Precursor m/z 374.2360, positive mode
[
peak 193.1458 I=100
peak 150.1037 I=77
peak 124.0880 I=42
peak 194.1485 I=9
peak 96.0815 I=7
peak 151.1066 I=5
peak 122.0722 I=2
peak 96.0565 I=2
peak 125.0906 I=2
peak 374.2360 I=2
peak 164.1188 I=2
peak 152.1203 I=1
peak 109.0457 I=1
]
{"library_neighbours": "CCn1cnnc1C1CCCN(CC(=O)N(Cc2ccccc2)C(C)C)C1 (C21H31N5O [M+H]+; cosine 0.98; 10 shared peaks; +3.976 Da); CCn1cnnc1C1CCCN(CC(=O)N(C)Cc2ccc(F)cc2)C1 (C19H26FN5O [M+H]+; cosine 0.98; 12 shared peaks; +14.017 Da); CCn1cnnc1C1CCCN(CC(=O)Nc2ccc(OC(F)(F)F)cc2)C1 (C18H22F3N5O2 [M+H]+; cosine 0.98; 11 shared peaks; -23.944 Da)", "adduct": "[M+H]+", "neutral_mass": "373.2278", "candidate_formulas": "C11H31N7O7 (+0.6 ppm), C18H33FN3O2P (-1.9 ppm), C20H28FN5O (+2.5 ppm), C14H33F2N5O2S (-9.6 ppm); 30 CHNOPSFCl formulas within 10 ppm", "formula": "C20H28FN5O", "fragments": "96.0815 C6H10N+", "smiles": "CCN(Cc1cccc(F)c1)C(=O)CN1CCCC(c2nncn2CC)C1", "name": "N-ethyl-2-[3-(4-ethyl-4H-1,2,4-triazol-3-yl)piperidin-1-yl]-N-[(3-fluorophenyl)methyl]acetamide", "instrument": "Bruker timsTOF Pro 2", "collision_energy": "40 eV", "ccs": "193.0"}
